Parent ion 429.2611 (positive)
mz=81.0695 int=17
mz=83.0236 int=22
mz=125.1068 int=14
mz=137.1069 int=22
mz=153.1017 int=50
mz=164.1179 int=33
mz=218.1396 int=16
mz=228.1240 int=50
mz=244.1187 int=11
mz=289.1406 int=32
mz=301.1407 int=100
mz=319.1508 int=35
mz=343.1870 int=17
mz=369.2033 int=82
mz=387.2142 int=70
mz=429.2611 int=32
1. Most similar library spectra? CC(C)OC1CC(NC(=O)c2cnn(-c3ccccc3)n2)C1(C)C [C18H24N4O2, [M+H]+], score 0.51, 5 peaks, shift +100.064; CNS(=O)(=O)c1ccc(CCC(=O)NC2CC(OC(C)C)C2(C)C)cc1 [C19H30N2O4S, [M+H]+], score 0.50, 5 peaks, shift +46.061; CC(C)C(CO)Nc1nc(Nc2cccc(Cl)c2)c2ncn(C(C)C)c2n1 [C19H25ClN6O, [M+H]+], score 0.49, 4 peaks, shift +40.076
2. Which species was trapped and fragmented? [M+H]+
3. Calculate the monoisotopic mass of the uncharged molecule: 428.2536
4. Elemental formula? C22H32N6O3
5. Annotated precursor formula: C22H33N6O3+
6. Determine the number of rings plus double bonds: 10
7. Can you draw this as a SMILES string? CCc1cc(CC)n(-c2nc3c(c(=O)n(CC(=O)C(C)(C)C)c(=O)n3C)n2C(C)C)n1
8. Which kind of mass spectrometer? Orbitrap ID-X
9. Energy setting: stepped or merged NCE 20/30/60
